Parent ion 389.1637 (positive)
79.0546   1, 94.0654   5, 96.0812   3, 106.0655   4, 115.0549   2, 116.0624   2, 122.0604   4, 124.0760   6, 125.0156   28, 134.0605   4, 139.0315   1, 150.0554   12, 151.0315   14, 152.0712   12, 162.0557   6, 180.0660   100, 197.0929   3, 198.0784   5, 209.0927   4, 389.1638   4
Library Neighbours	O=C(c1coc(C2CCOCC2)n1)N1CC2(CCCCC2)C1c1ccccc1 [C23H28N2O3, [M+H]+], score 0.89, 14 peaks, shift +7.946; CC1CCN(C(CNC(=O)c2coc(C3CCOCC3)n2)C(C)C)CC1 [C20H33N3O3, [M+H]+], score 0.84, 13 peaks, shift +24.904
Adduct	[M+H]+
Formula	C21H25ClN2O3
Precursor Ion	C21H26ClN2O3+
Diagnostic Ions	125.0156 = chlorobenzyl
Groups	amide, benzene ring, aryl chloride
Name	2-(4-chlorophenyl)-1-[2-(oxan-4-yl)-1,3-oxazole-4-carbonyl]azepane
Smiles	O=C(c1coc(C2CCOCC2)n1)N1CCCCCC1c1ccc(Cl)cc1
Instrument	Bruker timsTOF Pro 2
Collision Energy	40 eV
Ccs	198.3
